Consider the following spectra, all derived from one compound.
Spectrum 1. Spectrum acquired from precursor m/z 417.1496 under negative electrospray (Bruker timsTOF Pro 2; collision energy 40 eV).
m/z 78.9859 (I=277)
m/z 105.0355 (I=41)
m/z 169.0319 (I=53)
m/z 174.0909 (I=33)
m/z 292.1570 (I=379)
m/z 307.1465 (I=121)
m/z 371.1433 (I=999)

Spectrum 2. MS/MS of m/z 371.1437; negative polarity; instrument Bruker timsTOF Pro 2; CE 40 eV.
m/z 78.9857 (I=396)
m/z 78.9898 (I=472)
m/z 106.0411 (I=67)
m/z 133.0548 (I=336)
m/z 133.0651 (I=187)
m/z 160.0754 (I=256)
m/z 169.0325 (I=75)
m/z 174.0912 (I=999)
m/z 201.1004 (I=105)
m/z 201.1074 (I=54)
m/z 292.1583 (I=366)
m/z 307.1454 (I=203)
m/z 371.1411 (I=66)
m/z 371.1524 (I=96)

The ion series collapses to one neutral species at 372.1514 from 417.1496 as [M+HCOO]-; 372.1510 from 371.1437 as [M-H]-.
Deduce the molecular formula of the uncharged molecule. C20H24N2O3S
Top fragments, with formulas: from the [M+HCOO]- precursor, 371.1433 C20H23N2O3S-; 174.0909 C11H12NO-; 169.0319 C8H9O2S-; 105.0355 C7H5O-; 78.9859 CH3O2S-
What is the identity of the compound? N-(1-benzylpyrrolidin-3-yl)-4-(methanesulfonylmethyl)benzamide
SMILES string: CS(=O)(=O)Cc1ccc(C(=O)NC2CCN(Cc3ccccc3)C2)cc1
